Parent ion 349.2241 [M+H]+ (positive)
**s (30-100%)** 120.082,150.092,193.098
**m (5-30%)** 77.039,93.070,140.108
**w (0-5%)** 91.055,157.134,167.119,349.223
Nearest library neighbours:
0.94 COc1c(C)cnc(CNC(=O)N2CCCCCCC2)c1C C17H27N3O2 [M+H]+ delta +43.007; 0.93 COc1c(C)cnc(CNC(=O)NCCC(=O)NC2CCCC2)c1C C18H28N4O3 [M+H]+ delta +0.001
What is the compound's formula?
C18H28N4O3
Give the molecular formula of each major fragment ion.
193.098 C10H13N2O2+; 167.119 C9H15N2O+; 157.134 C8H17N2O+; 150.092 C9H12NO+; 140.108 C8H14NO+; 120.082 C8H10N+; 93.070 C7H9+; 77.039 C6H5+
What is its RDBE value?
7
Output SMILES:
COc1c(C)cnc(CNC(=O)NCCN2CCCCCC2=O)c1C
Instrument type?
Bruker timsTOF Pro 2
Energy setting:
stepped 20/40/60 eV
Collision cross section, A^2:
185.5
